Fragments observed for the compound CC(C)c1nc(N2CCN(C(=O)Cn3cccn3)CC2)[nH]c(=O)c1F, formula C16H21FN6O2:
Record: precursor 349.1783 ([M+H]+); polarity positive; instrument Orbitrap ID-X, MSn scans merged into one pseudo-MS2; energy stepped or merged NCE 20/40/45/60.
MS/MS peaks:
{m/z 81.0445 intensité 35 [C4H5N2+], m/z 152.0817 intensité 20 [C7H10N3O+], m/z 167.0489 intensité 20, m/z 182.0724 intensité 54 [C8H9FN3O+], m/z 183.0802 intensité 27, m/z 198.1036 intensité 100 [C9H13FN3O+], m/z 241.1459 intensité 26 [C11H18FN4O+], m/z 349.1780 intensité 67 [C16H22FN6O2+]}
